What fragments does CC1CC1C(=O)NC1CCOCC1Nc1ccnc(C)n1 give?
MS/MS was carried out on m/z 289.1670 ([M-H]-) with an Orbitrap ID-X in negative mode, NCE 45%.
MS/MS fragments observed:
abundant, 30-100%: 98.0608 108.0565 207.1252. less abundant, 5-30%: 41.9981 124.0766 134.0722 138.0922 160.0878.
